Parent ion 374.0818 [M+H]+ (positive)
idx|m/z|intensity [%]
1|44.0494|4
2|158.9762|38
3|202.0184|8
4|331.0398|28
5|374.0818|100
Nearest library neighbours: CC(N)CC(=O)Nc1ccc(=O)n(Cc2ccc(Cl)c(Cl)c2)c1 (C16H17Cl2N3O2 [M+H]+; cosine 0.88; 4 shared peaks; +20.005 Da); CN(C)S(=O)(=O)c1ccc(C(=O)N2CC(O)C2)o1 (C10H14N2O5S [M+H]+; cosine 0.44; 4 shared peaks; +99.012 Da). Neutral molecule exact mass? 373.0749. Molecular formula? C19H17Cl2N3O. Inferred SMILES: CN1CC(c2nc3ccccc3n2Cc2ccc(Cl)c(Cl)c2)CC1=O. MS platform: Orbitrap ID-X. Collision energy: NCE 20%.
